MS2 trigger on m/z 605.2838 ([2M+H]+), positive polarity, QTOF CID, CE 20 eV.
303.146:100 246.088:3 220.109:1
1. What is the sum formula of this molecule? C15H18N4O3
2. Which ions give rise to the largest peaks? 303.146 C15H19N4O3+
3. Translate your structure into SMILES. CN1Cc2c(NCC(=O)NC(=O)NC3CC3)cccc2C1=O
